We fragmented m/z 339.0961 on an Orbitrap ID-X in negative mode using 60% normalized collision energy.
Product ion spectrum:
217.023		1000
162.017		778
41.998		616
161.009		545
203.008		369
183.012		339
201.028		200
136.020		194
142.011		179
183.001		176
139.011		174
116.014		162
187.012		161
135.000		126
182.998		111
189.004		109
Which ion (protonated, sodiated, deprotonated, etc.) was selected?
[M-H]-
Monoisotopic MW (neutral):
340.1035
State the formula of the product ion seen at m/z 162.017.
C6H3F3NO-
Identify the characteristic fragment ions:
41.998 = cyanate
Candidate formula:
C16H15F3N2O3
Ring/double-bond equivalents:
9
Contained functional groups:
amide; alcohol; benzene ring; pyridine; trifluoromethyl
2D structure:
CC(O)(CNC(=O)c1c[nH]c(=O)c(C(F)(F)F)c1)c1ccccc1
